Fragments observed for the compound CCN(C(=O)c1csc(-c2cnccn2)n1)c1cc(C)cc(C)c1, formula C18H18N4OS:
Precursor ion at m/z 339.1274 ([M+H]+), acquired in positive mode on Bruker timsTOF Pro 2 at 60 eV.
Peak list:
strong (>30%): 162.0129 [C7H4N3S+] 123.0018 [C5H3N2S+] 190.0076 [C8H4N3OS+] 79.0292 [C4H3N2+] 135.0019 [C6H3N2S+]
medium (5-30%): 171.0813 118.0408 128.0627 190.0191 103.0298 83.9902 [C3H2NS+] 107.9910 156.0575 134.0972 [C9H12N+]
weak (<5%): 192.0041
Collision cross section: 182.0
